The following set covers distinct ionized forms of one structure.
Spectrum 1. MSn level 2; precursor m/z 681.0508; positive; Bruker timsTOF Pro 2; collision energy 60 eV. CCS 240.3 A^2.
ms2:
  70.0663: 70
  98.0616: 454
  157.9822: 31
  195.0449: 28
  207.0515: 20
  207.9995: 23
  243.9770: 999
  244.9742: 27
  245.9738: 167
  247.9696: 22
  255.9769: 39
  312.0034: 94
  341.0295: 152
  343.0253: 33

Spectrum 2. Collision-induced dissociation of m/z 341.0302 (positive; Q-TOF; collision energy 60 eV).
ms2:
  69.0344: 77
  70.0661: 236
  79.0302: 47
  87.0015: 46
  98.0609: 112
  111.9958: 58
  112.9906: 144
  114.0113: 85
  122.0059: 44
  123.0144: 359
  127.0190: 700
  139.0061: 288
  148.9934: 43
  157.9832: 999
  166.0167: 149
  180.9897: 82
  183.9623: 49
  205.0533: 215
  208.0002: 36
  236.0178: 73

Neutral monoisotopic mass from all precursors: 340.0218 from 681.0508 as [2M+H]+; 340.0229 from 341.0302 as [M+H]+.
{"formula": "C13H13ClN4OS2", "fragments": "from the [2M+H]+ precursor, 255.9769 C9H7ClN3S2+, 243.9770 C8H7ClN3S2+, 157.9822 C6H5ClNS+, 98.0616 C5H8NO+, 70.0663 C4H8N+", "smiles": "O=C(Nc1ccc(Sc2nncs2)c(Cl)c1)C1CCNC1"}
